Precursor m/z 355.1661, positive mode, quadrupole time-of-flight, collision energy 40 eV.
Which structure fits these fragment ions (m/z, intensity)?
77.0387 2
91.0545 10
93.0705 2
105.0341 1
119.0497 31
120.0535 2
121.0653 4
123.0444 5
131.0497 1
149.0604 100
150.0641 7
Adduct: [M+H]+
Formula: C20H22N2O4
Diagnostic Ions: 91.0545 = benzyl/tropylium
Groups: amide; benzene ring
Smiles: Cc1ccccc1C(=O)NCCC(=O)NCc1ccc2c(c1)OCCO2
Name: N-[(2,3-dihydro-1,4-benzodioxin-6-yl)methyl]-3-[(2-methylphenyl)formamido]propanamide
